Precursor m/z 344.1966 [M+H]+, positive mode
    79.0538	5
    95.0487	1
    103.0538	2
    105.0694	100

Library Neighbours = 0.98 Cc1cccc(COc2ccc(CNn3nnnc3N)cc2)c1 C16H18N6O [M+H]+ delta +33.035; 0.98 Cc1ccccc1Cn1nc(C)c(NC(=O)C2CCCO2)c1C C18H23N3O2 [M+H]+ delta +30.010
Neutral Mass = 343.1896
Candidate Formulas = C17H27F2N3S (-0.2 ppm), C19H25N3O3 (-0.8 ppm), C16H29ClF3NO (+1.0 ppm), C11H27ClFN7O2 (-1.6 ppm), C12H25N9OS (-2.8 ppm); 18 CHNOPSFCl formulas within 5 ppm
Formula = C19H25N3O3
Precursor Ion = C19H26N3O3+
Fragments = 105.0694 C8H9+; 79.0538 C6H7+
Smiles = Cc1ccc(CNC(=O)CN2C(=O)NC3(CCCCC3C)C2=O)cc1
Instrument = Orbitrap ID-X
Collision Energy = NCE 60
